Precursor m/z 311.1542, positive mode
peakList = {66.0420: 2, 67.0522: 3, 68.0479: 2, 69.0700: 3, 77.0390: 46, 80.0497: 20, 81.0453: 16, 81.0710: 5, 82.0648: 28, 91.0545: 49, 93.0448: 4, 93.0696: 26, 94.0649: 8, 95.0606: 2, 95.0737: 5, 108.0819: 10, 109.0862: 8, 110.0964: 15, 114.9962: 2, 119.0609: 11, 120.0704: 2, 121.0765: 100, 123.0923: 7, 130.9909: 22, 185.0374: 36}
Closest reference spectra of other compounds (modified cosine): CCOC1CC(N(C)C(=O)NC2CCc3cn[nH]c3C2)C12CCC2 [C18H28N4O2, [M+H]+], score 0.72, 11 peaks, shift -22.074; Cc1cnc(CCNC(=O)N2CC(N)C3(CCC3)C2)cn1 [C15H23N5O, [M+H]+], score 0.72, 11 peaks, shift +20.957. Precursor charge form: [M+H]+. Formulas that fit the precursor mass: C12H16F2N8 (+1.0 ppm), C14H28ClO3P (+1.5 ppm), C14H22N4O2S (+1.9 ppm), C17H24FO2P (-9.3 ppm); 30 CHNOPSFCl formulas within 10 ppm. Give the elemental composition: C14H22N4O2S. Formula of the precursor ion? C14H23N4O2S+. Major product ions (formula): 185.0374 C7H9N2O2S+, 121.0765 C7H9N2+, 91.0545 C7H7+, 82.0648 C5H8N+, 77.0390 C6H5+. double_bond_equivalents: 6. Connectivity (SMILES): NC1CC(NS(=O)(=O)c2cnn(CC3CC3)c2)C12CCC2. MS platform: Bruker timsTOF Pro 2. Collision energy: 40 eV. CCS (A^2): 178.2.
